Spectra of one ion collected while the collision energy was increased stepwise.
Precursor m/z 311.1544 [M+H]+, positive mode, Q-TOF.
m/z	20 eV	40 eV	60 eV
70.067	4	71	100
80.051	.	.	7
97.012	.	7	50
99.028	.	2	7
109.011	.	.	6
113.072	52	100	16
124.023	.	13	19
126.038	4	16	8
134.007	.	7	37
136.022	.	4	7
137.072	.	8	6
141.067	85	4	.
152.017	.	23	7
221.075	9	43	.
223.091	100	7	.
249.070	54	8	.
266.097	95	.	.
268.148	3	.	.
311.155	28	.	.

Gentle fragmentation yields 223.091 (C11H15N2OS+) as the main ion, while stronger fragmentation makes 70.067 (C4H8N+) the main ion.
1. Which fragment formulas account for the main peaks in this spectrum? 266.097 C12H16N3O2S+, 249.070 C12H13N2O2S+, 223.091 C11H15N2OS+, 221.075 C11H13N2OS+, 152.017 C7H6NOS+, 141.067 C6H9N2O2+, 134.007 C7H4NS+, 126.038 C6H8NS+
2. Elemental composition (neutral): C14H22N4O2S
3. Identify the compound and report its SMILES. CN(C)C(CNC(=O)N1CCCC1C(N)=O)c1cccs1
4. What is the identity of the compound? N1-[2-(dimethylamino)-2-(thiophen-2-yl)ethyl]pyrrolidine-1,2-dicarboxamide
